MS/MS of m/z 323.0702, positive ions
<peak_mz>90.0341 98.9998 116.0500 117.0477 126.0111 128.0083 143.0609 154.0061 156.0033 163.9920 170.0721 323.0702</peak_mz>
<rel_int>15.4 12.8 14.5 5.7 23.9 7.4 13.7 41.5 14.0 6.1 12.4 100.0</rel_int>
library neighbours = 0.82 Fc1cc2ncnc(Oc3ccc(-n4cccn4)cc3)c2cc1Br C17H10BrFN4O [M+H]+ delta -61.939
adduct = [M+H]+
formula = C17H11ClN4O
smiles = c1cc(-n2cccn2)ccc1Oc1ncnc2cc(Cl)ccc12
name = 7-chloro-4-[4-(1H-pyrazol-1-yl)phenoxy]quinazoline
instrument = Bruker timsTOF Pro 2
collision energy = 20/40/60 eV combined
ccs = 177.9
